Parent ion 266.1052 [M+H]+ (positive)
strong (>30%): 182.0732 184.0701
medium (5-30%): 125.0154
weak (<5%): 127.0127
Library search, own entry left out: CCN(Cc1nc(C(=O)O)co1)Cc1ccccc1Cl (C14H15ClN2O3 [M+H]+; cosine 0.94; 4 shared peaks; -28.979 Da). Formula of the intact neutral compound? C13H16ClN3O. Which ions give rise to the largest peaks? 182.0732 C10H13ClN+, 125.0154 C7H6Cl+. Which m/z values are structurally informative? 125.0154 = chlorobenzyl. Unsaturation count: 7. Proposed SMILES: c1(Cl)ccccc1CN(CC)Cc1nnc(C)o1. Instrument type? Bruker timsTOF Pro 2. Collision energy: 20 eV. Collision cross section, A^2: 156.0.
